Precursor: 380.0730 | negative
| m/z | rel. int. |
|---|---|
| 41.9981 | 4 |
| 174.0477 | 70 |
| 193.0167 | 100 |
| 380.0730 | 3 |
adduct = [M-H]-
formula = C16H14ClF2N5O2
precursor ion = C16H13ClF2N5O2-
fragments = 41.9981 CNO-
groups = amide; benzene ring; pyrazole; aryl chloride
smiles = Cn1cc(C(=O)NCCc2nc(-c3ccc(Cl)cc3)no2)c(C(F)F)n1
instrument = Orbitrap ID-X
collision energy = 15% (normalized)
